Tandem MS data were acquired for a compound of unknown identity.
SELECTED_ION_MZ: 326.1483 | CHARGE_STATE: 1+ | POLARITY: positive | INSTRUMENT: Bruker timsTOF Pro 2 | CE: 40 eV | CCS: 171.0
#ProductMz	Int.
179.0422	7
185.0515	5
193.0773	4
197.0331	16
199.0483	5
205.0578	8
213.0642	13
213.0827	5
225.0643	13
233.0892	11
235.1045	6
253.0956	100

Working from [M+H]+: M = 326.1483 - 1.0073 = 325.1410 Da.
10 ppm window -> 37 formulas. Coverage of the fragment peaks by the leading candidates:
C11H24FN5OS2 +1.2 ppm, 83%
C16H18F3N3O +2.5 ppm, 93%
C10H20FN5O6 +3.9 ppm, 85%
C13H19N5O5 +7.4 ppm, 85%
Fragment-based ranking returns C16H18F3N3O; error = +2.5 ppm, RDBE = 8.
Can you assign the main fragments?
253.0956 C13H12F3N2+, loss of C3H7NO
235.1045 C13H13F2N2+, loss of C3H6FNO
225.0643 C11H8F3N2+, loss of C5H11NO
213.0827 C13H10FN2+, loss of C3H9F2NO
213.0642 C10H8F3N2+, loss of C6H11NO
197.0331 C9H4F3N2+, loss of C7H15NO
185.0515 C11H6FN2+, loss of C5H13F2NO
Fragment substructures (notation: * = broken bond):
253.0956 *C1CCCN(c2ccc(C#N)cc2C(F)(F)F)C1
Best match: 1-[4-cyano-2-(trifluoromethyl)phenyl]-N-ethylpiperidine-3-carboxamide (C16H18F3N3O), SMILES CCNC(=O)C1CCCN(c2ccc(C#N)cc2C(F)(F)F)C1
Stereochemistry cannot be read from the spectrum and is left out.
